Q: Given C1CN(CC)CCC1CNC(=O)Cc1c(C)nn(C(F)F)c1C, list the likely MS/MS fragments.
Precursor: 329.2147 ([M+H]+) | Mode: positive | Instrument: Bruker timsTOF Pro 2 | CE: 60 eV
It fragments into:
# large [over 30%]
109.077, 126.128, 159.073
# medium [5 to 30%]
82.066, 94.066, 96.081, 97.089, 98.097, 108.082, 110.085, 123.092, 124.113, 141.083
# small [up to 5%]
68.050, 80.050, 84.082
